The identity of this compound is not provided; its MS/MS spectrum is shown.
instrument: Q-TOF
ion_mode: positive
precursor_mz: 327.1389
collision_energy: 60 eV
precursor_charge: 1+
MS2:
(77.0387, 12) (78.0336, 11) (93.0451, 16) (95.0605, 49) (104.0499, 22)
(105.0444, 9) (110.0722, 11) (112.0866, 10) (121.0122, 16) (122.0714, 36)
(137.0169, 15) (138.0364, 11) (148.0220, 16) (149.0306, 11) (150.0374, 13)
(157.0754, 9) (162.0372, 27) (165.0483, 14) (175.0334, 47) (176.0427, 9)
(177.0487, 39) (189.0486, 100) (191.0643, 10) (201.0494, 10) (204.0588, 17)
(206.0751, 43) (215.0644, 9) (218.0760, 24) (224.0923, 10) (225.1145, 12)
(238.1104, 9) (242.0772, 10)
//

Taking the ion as [M+H]+, the neutral mass is 327.1389 - 1.0073 = 326.1316 Da.
formula_candidates=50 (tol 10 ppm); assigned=C16H18N6S; error=+0.8 ppm; rdbe=11
Product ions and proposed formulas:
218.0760 C11H12N3S+, loss of C5H7N3
206.0751 C10H12N3S+, loss of C6H7N3
189.0486 C10H9N2S+, loss of C6H10N4
177.0487 C9H9N2S+, loss of C7H10N4
175.0334 C9H7N2S+, loss of C7H12N4
122.0714 C6H8N3+, loss of C10H11N3S
95.0605 C5H7N2+, loss of C11H12N4S
Substructure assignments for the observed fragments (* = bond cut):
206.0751 *N(*)c1nc(C)nc2sc3c(c12)CCC3
189.0486 *c1nc(C)nc2sc3c(c12)CCC3
177.0487 *c1nc(*)c2c3c(sc2n1)CCC3
175.0334 *c1nc(*)c2c3c(sc2n1)CCC3
Match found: C16H18N6S / Cc1nc(N2Cc3c(N)nn(C)c3C2)c2c3c(sc2n1)CCC3
